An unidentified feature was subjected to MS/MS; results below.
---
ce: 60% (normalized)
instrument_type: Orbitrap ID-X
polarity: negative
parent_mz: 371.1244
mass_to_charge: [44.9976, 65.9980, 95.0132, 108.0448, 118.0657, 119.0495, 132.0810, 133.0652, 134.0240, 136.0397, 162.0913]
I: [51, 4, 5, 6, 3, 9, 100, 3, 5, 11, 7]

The [M+HCOO]- assignment implies a neutral mass of 371.1244 - 44.9982 = 326.1262 Da.
Entry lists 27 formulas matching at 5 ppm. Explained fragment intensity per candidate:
C13H19ClN6O2 +1.2 ppm, 100%
C18H18N2O4 -1.4 ppm, 100%
C12H19N6O3P +1.8 ppm, 100%
C19H19FN2S +2.8 ppm, 100%
C11H15FN8O3 +3.3 ppm, 100%
Parsimony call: C18H18N2O4 (-1.4 ppm, RDBE 11) beats C13H19ClN6O2, which covers the fragments equally but needs more heteroatom kinds.
Diagnostic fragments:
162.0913 C10H12NO-, loss of C9H7NO5
136.0397 C7H6NO2-, loss of C12H13NO4
134.0240 C7H4NO2-, loss of C12H15NO4
132.0810 C9H10N-, loss of C10H9NO6
119.0495 C8H7O-, loss of C11H12N2O5
108.0448 C6H6NO-, loss of C13H13NO5
95.0132 C5H3O2-, loss of C14H16N2O4
65.9980 C3NO-, loss of C16H19NO5
44.9976 CHO2-, loss of C18H18N2O4
Assign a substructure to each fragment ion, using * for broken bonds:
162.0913 *N1CCOC(c2ccccc2)C1
136.0397 *Nc1ccc2c(c1)OCO2
134.0240 *Nc1ccc2c(c1)OCO2
In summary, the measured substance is c12cc(NC(=O)N3CCOC(c4ccccc4)C3)ccc1OCO2, of composition C18H18N2O4.
